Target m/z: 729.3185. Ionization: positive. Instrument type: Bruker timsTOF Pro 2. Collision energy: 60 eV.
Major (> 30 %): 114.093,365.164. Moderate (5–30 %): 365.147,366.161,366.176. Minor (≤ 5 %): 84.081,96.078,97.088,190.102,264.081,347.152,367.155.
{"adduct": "[2M+H]+", "formula": "C17H24N4O3S", "fragments": "114.093 C6H12NO+", "diagnostic_ions": "84.081 = tetrahydropyridinium (piperidine type)", "groups": "amide; alcohol; tertiary amine; piperidine; thiophene", "smiles": "C(c1nnc(-c2cccs2)o1)N(CCC)C(=O)CN1CCC(O)CC1", "name": "2-(4-hydroxypiperidin-1-yl)-N-propyl-N-{[5-(thiophen-2-yl)-1,3,4-oxadiazol-2-yl]methyl}acetamide"}
